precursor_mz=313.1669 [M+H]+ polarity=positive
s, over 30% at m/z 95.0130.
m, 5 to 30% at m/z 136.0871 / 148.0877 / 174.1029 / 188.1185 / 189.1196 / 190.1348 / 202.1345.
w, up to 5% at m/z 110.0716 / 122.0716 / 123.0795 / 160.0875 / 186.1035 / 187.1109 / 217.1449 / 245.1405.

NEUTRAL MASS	312.1586
FORMULA	C17H20N4O2
SMILES	C(=O)(c1ccco1)N1CC(c2nc(C3CC3)n[nH]2)C(C2CC2)C1
INSTRUMENT	Bruker timsTOF Pro 2
COLLISION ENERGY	40 eV
CCS	173.3
